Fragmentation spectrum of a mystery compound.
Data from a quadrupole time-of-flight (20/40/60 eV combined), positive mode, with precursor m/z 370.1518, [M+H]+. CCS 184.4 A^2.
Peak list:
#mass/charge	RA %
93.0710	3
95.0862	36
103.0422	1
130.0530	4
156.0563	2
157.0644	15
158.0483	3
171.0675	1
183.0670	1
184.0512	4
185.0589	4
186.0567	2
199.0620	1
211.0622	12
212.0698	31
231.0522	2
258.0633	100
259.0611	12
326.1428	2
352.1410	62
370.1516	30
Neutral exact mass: 369.1437
Determine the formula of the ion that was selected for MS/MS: C18H20N5O4+
Q: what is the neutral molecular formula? C18H19N5O4
How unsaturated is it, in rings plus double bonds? 12
Report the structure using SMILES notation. OC1(Cn2cnc3c(cnn3-c3ccccc3[N+](=O)[O-])c2=O)CCCCC1
